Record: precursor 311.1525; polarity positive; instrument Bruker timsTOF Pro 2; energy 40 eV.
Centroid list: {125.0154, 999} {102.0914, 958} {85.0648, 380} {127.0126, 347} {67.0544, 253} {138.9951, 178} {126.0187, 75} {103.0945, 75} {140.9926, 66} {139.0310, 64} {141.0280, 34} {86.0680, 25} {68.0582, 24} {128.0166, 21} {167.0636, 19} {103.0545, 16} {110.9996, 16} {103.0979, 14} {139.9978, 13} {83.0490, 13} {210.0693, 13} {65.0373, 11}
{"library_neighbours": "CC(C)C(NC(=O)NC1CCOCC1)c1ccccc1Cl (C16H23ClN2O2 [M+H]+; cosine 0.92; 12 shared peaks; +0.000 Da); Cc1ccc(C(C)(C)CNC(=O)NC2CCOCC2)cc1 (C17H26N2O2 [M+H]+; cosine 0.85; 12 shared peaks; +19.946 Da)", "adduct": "[M+H]+", "candidate_formulas": "C16H23ClN2O2 (+1.3 ppm), C22H18N2 (-5.7 ppm), C17H18N4O2 (+7.2 ppm); 32 CHNOPSFCl formulas within 10 ppm", "formula": "C16H23ClN2O2", "precursor_ion": "C16H24ClN2O2+", "fragments": "125.0154 C7H6Cl+, 102.0914 C5H12NO+, 85.0648 C5H9O+", "smiles": "CC(C)(CNC(=O)NCC1CCOC1)c1ccccc1Cl"}
